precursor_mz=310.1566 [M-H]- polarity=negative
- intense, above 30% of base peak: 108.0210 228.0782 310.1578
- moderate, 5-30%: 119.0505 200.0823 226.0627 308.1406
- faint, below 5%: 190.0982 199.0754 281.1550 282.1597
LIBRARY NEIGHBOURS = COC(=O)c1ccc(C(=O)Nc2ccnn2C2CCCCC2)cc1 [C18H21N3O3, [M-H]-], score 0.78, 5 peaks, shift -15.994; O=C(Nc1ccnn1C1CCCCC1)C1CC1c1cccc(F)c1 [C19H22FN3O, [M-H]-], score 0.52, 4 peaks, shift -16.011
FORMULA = C18H21N3O2
PRECURSOR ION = C18H20N3O2-
FRAGMENTS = 281.1550 C17H19N3O-; 228.0782 C12H10N3O2-; 226.0627 C12H8N3O2-; 200.0823 C11H10N3O-; 190.0982 C10H12N3O-; 119.0505 C8H7O-; 108.0210 C4H2N3O-
RDBE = 10
GROUPS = amide, benzene ring, pyrazole
SMILES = O=C(Nc1ccnn1C1CCCCC1)c1ccc2c(c1)COC2
NAME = N-(1-cyclohexyl-1H-pyrazol-5-yl)-1,3-dihydro-2-benzofuran-5-carboxamide
INSTRUMENT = Bruker timsTOF Pro 2
COLLISION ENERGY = 40 eV
CCS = 182.0
